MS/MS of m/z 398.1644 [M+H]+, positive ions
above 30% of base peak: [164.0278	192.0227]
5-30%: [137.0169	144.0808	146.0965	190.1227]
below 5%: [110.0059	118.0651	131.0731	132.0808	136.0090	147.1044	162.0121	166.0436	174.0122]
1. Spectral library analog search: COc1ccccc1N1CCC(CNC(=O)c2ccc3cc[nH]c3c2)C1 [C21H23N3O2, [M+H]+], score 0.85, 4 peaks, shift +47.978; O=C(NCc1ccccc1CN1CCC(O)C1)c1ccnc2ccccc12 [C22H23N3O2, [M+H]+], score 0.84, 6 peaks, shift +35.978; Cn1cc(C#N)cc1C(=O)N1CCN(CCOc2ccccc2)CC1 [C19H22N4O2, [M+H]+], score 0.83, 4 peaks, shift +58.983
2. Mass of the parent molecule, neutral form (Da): 397.1572
3. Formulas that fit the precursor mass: C20H23N5O2S (-0.3 ppm), C20H20F5N3 (-1.5 ppm), C14H28ClF4N3OS (-1.6 ppm), C15H24ClN9S (+1.8 ppm); 52 CHNOPSFCl formulas within 5 ppm
4. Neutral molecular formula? C20H23N5O2S
5. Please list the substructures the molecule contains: amide, aniline nitrogen, benzene ring, morpholine, thiophene
6. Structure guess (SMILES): CNc1c(C(=O)NCCc2ccccc2N2CCOCC2)sc2nccnc12
7. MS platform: Orbitrap ID-X
8. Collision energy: 60% (normalized)
